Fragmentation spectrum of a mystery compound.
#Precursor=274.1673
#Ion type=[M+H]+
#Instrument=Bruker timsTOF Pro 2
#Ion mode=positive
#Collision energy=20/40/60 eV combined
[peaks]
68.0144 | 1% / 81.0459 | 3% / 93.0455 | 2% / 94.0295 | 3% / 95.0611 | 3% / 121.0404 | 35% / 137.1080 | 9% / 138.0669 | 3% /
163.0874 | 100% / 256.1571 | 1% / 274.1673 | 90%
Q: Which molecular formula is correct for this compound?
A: C14H19N5O
Q: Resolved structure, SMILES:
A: Cc1n[nH]c(C)c1NC(=O)c1cnn2c1CC(C)CC2
Q: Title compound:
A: N-(3,5-dimethyl-1H-pyrazol-4-yl)-5-methyl-4H,5H,6H,7H-pyrazolo[1,5-a]pyridine-3-carboxamide
